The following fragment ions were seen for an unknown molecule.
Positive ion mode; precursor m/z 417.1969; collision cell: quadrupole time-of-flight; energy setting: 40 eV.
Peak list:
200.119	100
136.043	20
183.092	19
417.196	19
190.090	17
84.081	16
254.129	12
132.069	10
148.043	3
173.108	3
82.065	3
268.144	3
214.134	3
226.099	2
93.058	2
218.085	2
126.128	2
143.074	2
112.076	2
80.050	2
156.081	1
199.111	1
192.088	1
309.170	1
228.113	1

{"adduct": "[M+H]+", "neutral_mass": "416.1882", "formula": "C21H28N4O3S", "groups": "amide, sulfonamide, benzene ring, piperidine, pyrazole", "smiles": "CCCS(=O)(=O)N1CCC(C(=O)Nc2c3c(nn2-c2ccccc2)CCC3)CC1", "name": "N-{2-phenyl-2H,4H,5H,6H-cyclopenta[c]pyrazol-3-yl}-1-(propane-1-sulfonyl)piperidine-4-carboxamide"}
